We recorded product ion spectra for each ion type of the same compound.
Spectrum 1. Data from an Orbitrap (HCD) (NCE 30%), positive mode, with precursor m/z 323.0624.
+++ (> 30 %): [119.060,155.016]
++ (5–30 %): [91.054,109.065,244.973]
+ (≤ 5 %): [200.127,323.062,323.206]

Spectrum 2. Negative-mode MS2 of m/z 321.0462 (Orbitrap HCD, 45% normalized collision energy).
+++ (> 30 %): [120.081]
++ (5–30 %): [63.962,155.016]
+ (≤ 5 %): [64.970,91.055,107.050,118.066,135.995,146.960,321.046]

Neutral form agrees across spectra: 322.0551 from 323.0624 as [M+H]+, 322.0535 from 321.0462 as [M-H]-.
{"formula": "C15H15ClN2O2S", "fragments": "from the [M+H]+ precursor, 155.016 C7H7O2S+, 119.060 C7H7N2+, 91.054 C7H7+", "smiles": "CN=C(NS(=O)(=O)c1ccc(C)cc1)c1ccc(Cl)cc1"}
